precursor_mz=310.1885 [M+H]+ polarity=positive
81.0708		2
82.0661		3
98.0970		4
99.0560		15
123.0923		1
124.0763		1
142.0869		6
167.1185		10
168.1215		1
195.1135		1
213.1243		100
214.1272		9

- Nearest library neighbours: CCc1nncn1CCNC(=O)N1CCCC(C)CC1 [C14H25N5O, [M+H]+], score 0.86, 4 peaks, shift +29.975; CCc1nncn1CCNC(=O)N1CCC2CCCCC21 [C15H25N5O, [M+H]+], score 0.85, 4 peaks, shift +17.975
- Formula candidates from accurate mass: C12H28N3O4P (-1.7 ppm), C14H23N5O3 (+3.7 ppm), C12H20FN9 (-4.4 ppm), C9H21F2N9O (-8.1 ppm), C19H23N3O (-9.3 ppm); 14 CHNOPSFCl formulas within 10 ppm
- Neutral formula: C14H23N5O3
- Identify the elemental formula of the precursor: C14H24N5O3+
- Please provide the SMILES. CCc1nncn1CCNC(=O)N1CCC(C)(C(=O)O)CC1
- Instrument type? Bruker timsTOF Pro 2
- CE: 40 eV
- CCS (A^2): 167.2
